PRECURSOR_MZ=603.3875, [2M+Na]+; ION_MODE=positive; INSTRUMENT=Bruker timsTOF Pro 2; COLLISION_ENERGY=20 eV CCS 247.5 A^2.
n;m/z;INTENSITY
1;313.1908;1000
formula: C17H26N2O2
